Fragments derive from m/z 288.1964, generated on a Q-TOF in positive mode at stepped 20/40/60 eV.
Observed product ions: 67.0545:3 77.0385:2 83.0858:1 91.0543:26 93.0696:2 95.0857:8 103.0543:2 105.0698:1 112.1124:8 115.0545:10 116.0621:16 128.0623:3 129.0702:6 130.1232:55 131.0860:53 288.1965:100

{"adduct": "[M+H]+", "formula": "C18H25NO2", "groups": "amide; alcohol; benzene ring; piperidine", "smiles": "CC1CC(CO)CCN1C(=O)Cc1cccc(C2CC2)c1"}
